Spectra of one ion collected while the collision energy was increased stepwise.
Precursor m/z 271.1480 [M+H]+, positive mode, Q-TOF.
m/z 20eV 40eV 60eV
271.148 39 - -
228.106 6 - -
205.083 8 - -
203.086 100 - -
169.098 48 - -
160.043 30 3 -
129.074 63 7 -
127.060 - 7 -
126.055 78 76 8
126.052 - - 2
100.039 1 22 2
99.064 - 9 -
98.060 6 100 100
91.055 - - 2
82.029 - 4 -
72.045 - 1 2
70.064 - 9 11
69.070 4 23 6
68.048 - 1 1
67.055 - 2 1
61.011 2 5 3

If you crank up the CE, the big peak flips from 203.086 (C8H15N2O2S+) to 98.060 (C5H8NO+).
For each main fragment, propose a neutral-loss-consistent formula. 203.086 C8H15N2O2S+; 169.098 C8H13N2O2+; 160.043 C6H10NO2S+; 129.074 C7H13S+; 126.055 C6H8NO2+; 100.039 C4H6NO2+; 98.060 C5H8NO+; 70.064 C4H8N+. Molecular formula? C13H22N2O2S. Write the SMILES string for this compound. CN1CC(C(=O)NCCSC2CCCC2)CC1=O.
